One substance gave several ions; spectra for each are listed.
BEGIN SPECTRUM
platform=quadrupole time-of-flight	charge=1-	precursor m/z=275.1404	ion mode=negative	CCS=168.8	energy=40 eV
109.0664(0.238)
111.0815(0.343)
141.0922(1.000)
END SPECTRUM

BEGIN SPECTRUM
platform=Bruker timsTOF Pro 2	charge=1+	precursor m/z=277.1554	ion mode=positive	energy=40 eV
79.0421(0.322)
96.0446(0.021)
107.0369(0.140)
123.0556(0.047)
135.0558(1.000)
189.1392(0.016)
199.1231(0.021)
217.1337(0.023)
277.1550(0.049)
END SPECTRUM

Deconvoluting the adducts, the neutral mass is 276.1477 from 275.1404 as [M-H]-, 276.1481 from 277.1554 as [M+H]+.
{"formula": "C15H20N2O3", "fragments": "from the [M+H]+ precursor, 135.0558 C7H7N2O+, 123.0556 C6H7N2O+, 107.0369 C6H5NO+, 79.0421 C5H5N+", "smiles": "COC(=O)C1(CNC(=O)c2ccncc2)CCCCC1"}
